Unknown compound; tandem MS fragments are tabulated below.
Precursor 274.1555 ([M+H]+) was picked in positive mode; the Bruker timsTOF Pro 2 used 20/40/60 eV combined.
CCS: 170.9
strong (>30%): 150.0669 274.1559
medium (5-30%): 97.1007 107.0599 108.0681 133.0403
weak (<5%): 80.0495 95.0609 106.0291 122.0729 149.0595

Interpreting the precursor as [M+H]+ gives M = 274.1555 - 1.0073, i.e. 273.1482 Da.
We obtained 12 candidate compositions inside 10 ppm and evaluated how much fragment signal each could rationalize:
C8H19N9S -0.7 ppm, 92%
C15H19N3O2 +1.8 ppm, 100%
C10H20ClN7 +5.0 ppm, 100%
Candidates C15H19N3O2 and C10H20ClN7 share identical fragment coverage; final call C15H19N3O2 (+1.8 ppm, RDBE 8).
Peak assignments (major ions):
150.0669 C7H8N3O+, loss of C8H12O
133.0403 C7H5N2O+, loss of C8H15NO
122.0729 C6H8N3+, loss of C9H12O2
107.0599 C6H7N2+, loss of C9H13NO2
97.1007 C7H13+, loss of C8H7N3O2
Structural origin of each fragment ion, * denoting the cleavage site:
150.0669 *Nc1ccc2[nH]c(=O)[nH]c2c1
133.0403 *c1ccc2[nH]c(=O)[nH]c2c1
97.1007 *C1CCCCCC1
Structure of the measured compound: N-(2-oxo-2,3-dihydro-1H-1,3-benzodiazol-5-yl)cycloheptanecarboxamide, C15H19N3O2, O=C(Nc1ccc2[nH]c(=O)[nH]c2c1)C1CCCCCC1.
